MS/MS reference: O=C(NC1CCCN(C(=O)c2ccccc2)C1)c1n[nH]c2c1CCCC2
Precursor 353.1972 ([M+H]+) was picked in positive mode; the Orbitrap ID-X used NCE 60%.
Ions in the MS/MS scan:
Peak m/z   intensity  label
================================
77.0383    5          C6H5+
84.0804    11         C5H10N+
95.0488    16         C6H7O+
105.0332   100        C7H5O+
149.0708   13         C8H9N2O+
167.0815   27
188.1070   3          C12H14NO+
